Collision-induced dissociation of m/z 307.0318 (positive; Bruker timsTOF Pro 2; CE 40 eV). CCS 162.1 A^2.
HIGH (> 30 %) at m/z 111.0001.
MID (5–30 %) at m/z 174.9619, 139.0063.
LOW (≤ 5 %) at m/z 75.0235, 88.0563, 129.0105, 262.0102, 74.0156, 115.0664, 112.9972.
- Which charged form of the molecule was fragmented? [M+H]+
- If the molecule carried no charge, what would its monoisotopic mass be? 306.0241
- What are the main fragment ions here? 174.9619 C6H4ClO2S+; 111.0001 C6H4Cl+
- Give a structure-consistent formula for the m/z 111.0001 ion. C6H4Cl+
- Neutral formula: C11H12ClFN2O3S
- In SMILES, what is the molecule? NC(=O)C1CC(F)CN1S(=O)(=O)c1cccc(Cl)c1
- Compound: (2S,4R)-1-(3-chlorobenzenesulfonyl)-4-fluoropyrrolidine-2-carboxamide
